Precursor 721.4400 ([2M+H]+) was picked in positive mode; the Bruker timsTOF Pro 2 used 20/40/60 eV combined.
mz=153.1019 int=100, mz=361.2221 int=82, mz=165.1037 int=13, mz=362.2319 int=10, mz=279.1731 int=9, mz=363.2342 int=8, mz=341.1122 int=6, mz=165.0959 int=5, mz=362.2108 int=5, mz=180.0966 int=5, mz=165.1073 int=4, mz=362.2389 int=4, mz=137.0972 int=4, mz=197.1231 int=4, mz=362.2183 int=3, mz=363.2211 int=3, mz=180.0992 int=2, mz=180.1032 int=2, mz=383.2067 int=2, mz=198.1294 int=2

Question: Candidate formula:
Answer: C19H28N4O3
Question: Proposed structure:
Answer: COC1C2CC3CN(C(=O)NCC4CCOC4c4ccnn4C)C1C3C2
